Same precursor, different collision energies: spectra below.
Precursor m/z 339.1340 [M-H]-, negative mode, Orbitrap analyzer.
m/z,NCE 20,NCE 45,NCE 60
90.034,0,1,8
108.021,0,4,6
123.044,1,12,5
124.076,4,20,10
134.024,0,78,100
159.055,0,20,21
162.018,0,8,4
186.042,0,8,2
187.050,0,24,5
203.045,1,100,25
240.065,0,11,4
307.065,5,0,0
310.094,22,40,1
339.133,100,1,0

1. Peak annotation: 310.094 C17H14N2O4-, 203.045 C10H7N2O3-, 187.050 C10H7N2O2-, 159.055 C9H7N2O-, 123.044 C7H7O2-
2. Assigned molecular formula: C19H20N2O4
3. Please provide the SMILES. CCOc1ccc(-c2n[nH]c(C)c2Oc2cccc(OC)c2)c(O)c1
